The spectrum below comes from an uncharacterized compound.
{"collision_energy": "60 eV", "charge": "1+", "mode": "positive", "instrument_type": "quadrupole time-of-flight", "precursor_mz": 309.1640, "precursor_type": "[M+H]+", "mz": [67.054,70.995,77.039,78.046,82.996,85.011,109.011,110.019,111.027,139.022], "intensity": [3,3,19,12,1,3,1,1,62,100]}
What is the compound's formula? C16H24N2O2S. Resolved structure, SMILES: Cc1cc(C(=O)N2CCN(C3CCCC3O)CC2)c(C)s1.
